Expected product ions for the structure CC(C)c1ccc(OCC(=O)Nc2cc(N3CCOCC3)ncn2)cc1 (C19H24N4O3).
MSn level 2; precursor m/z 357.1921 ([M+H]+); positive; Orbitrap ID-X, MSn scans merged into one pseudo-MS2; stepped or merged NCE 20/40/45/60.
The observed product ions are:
357.1921 100 C19H25N4O3+
221.1035 75 C10H13N4O2+
181.1085 65 C8H13N4O+
193.1085 43 C9H13N4O+
191.0928 39 C9H11N4O+
149.0821 38 C7H9N4+
122.0712 22 C6H8N3+
95.0604 20
180.1007 17
67.0290 11
93.0447 8
179.0928 8 C8H11N4O+
